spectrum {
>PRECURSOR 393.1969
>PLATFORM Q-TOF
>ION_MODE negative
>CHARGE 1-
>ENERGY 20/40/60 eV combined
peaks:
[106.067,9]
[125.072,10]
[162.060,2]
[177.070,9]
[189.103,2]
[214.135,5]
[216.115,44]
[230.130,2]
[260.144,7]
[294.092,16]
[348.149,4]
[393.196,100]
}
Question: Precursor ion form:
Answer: [M-H]-
Question: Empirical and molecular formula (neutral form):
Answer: C19H30N4O3S
Question: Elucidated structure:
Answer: Cc1cccc(NC(=O)CN2CCN(S(=O)(=O)N3CCCCCC3)CC2)c1
